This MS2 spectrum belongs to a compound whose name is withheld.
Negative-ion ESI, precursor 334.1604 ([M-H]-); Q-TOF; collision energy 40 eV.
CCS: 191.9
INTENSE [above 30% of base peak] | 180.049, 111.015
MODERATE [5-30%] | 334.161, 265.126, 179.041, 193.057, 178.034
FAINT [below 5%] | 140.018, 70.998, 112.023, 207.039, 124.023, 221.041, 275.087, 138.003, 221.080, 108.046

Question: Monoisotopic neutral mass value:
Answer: 335.1667
Question: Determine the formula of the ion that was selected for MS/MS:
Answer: C17H24N3O2S-
Question: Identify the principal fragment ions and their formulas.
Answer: 193.057 C10H11NOS-; 180.049 C9H10NOS-; 179.041 C9H9NOS-; 178.034 C9H8NOS-; 140.018 C6H6NOS-; 112.023 C5H6NS-; 111.015 C5H5NS-
Question: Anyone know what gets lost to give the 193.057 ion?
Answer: C7H13N2O
Question: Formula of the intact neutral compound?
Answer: C17H25N3O2S
Question: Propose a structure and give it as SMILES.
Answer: Cc1cc(NC(=O)C2CC2)sc1C(=O)NCC(C1CC1)N(C)C
